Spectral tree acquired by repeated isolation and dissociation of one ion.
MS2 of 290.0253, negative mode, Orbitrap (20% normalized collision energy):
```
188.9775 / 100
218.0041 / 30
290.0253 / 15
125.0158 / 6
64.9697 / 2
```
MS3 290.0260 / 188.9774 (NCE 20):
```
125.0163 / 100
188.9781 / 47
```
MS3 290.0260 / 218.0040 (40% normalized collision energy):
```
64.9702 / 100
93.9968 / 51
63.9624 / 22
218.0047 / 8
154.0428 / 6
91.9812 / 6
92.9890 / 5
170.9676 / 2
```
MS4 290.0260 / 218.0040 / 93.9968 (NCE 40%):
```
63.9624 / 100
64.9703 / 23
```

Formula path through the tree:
C11H13ClNO4S-, minus C4H7NO2 gives C7H6ClO2S-
C11H13ClNO4S-, minus C3H4O2 gives C8H9ClNO2S-, minus C7H5Cl gives CH4NO2S-
1. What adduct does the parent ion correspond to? [M-H]-
2. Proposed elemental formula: C11H14ClNO4S
3. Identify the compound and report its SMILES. Cc1ccc(Cl)cc1S(=O)(=O)N(C)C(C)C(=O)O
